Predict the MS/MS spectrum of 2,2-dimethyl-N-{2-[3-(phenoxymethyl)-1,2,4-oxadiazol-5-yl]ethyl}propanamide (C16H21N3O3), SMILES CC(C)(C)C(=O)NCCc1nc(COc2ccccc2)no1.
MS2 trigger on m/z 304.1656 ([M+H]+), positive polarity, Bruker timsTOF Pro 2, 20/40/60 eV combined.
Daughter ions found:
x = [149.0713,203.0820,132.0447,156.1024,150.0655,102.0918,77.0392,121.0764]
ab = [999,540,240,155,148,141,98,95]
CCS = 173.1
